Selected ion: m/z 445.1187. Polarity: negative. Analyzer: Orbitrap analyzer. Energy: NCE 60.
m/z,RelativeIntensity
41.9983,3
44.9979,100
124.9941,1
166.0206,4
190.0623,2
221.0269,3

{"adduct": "[M+HCOO]-", "formula": "C19H20N4O4S", "fragments": "166.0206 C7H6N2OS-, 41.9983 CNO-", "diagnostic_ions": "41.9983 = cyanate", "smiles": "COc1cccc(CNC(=O)Cn2ncc3c(c2=O)N(C2CC2)C(=O)CS3)c1"}
